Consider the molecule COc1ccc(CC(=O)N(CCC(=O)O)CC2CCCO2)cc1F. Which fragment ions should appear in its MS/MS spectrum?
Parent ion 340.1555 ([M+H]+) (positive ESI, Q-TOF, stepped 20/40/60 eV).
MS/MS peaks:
productMz <- c(67.0543, 70.0653, 77.0387, 85.0649, 90.0553, 96.0375, 96.0813, 105.0337, 109.0451, 114.0919, 139.0560, 156.1026, 174.1131, 280.1349, 322.1452, 340.1563)
i <- c(2, 11, 8, 13, 2, 3, 5, 7, 3, 47, 100, 7, 73, 7, 8, 76)
assignment <- c("C5H7+", "C4H8N+", "C6H5+", "C5H9O+", "C3H8NO2+", "C6H5F+", "C6H10N+", "C7H5O+", "C7H6F+", "C6H12NO+", "C8H8FO+", "C8H14NO2+", "C8H16NO3+", "C15H19FNO3+", "C17H21FNO4+", "C17H23FNO5+")
Ion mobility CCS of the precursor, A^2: 178.3
